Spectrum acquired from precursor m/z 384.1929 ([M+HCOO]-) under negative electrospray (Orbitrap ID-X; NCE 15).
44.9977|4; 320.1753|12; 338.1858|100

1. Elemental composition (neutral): C20H25N3O2
2. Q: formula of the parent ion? C21H26N3O4-
3. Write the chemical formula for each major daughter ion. 338.1858 C20H24N3O2-, 320.1753 C20H22N3O-
4. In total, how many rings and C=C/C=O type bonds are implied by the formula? 10
